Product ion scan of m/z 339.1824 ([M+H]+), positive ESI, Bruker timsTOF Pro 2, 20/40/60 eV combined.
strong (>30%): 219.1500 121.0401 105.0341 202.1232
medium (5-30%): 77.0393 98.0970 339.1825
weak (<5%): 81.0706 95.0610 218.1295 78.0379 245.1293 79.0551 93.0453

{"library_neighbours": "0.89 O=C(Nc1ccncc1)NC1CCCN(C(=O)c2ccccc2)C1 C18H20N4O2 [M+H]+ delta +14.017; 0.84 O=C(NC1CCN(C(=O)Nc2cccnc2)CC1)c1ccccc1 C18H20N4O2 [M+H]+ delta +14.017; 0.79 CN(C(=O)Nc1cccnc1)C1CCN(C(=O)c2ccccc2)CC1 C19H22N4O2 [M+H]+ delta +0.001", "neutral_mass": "338.1743", "formula": "C19H22N4O2", "precursor_ion": "C19H23N4O2+", "fragments": "219.1500 C13H19N2O+; 202.1232 C13H16NO+; 121.0401 C6H5N2O+; 105.0341 C7H5O+; 77.0393 C6H5+", "diagnostic_ions": "105.0341 = benzoyl, 77.0393 = phenyl", "smiles": "O=C(NCC1CCCCN1C(=O)Nc1cccnc1)c1ccccc1", "name": "2-[(phenylformamido)methyl]-N-(pyridin-3-yl)piperidine-1-carboxamide"}
